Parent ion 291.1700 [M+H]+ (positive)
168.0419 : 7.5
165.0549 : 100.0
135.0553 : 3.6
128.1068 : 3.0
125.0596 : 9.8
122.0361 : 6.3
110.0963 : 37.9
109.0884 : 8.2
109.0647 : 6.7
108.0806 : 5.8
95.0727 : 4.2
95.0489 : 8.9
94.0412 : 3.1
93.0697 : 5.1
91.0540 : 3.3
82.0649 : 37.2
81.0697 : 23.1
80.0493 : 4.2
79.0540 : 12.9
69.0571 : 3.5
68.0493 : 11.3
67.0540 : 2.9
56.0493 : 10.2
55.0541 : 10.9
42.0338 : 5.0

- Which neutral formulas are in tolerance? C14H24F2N2S (-0.4 ppm), C16H22N2O3 (-1.1 ppm), C11H22F4N2O2 (+3.4 ppm), C16H25ClF2 (+5.0 ppm); 8 CHNOPSFCl formulas within 5 ppm
- Formula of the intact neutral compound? C16H22N2O3
- Major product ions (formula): 165.0549 C9H9O3+, 110.0963 C7H12N+, 82.0649 C5H8N+, 81.0697 C6H9+, 79.0540 C6H7+
- Anyone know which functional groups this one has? amide, methoxy, tertiary amine, benzene ring, piperidine
- 2D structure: N12CCC(CC1)C(NC(=O)c1cc(OC)ccc1OC)C2
- Which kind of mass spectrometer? Orbitrap ID-X
- CE: NCE 60
